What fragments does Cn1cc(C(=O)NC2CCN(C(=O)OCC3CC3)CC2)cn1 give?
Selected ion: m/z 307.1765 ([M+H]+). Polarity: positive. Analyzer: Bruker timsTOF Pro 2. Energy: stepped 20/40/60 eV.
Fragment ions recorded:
84.081 = 2 | 109.040 = 100 | 127.087 = 9 | 209.140 = 2 | 235.119 = 6 | 253.130 = 5 | 263.187 = 2 | 307.177 = 4
